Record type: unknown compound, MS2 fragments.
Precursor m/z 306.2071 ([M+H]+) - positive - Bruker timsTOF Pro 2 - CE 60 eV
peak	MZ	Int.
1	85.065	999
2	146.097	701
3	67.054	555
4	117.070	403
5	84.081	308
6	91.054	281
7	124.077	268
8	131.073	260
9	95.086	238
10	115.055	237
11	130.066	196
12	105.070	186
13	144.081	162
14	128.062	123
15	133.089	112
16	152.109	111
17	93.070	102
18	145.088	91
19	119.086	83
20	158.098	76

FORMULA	C18H27NO3
GROUPS	tertiary amine, benzene ring, morpholine
SMILES	Cc1ccccc1C1CN(CCOC2CCCCO2)CCO1
NAME	2-(2-methylphenyl)-4-[2-(oxan-2-yloxy)ethyl]morpholine
